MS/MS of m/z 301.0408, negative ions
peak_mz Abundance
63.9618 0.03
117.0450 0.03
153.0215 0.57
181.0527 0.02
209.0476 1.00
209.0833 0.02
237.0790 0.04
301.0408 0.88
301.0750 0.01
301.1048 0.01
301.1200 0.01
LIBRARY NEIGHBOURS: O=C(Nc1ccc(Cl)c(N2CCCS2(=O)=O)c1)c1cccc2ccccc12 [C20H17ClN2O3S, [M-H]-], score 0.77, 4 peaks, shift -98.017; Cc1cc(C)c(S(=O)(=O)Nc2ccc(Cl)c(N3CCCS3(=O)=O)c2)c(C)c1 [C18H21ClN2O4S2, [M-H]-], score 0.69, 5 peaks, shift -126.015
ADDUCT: [M-H]-
CANDIDATE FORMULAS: C11H17Cl2FO4 (-2.4 ppm), C11H15N2O4PS (-3.1 ppm), C12H15ClN2O3S (-3.7 ppm); 34 CHNOPSFCl formulas within 5 ppm
FORMULA: C12H15ClN2O3S
FRAGMENTS: 237.0790 C12H14ClN2O-, 209.0476 C10H10ClN2O-, 153.0215 C7H6ClN2-
NEUTRAL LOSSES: O2S (sulfur dioxide) to 237.0790
SMILES: CCC(=O)Nc1ccc(Cl)c(N2CCCS2(=O)=O)c1
INSTRUMENT: Orbitrap ID-X
COLLISION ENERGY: NCE 20/45/60 merged
